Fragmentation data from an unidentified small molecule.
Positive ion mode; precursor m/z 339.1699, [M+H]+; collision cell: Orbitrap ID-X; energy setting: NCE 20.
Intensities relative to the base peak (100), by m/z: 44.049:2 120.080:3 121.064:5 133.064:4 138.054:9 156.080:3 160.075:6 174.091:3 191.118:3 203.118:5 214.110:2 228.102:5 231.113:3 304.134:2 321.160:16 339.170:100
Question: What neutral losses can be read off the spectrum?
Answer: H2O (water) to 321.160
Question: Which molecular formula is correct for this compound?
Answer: C20H22N2O3
Question: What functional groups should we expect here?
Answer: amide, lactam, benzene ring
Question: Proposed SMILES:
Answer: Cc1ccccc1OCC(=O)NCC1CC(=O)N(c2ccccc2)C1
